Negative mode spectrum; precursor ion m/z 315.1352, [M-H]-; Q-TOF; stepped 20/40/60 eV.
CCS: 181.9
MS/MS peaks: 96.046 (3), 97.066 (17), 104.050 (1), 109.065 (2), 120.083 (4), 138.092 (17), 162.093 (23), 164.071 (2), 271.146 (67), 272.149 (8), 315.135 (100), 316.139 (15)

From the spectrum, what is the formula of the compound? C17H20N2O4
Structure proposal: Cc1noc(C)c1CC(C)C(=O)NCc1cccc(C(=O)O)c1
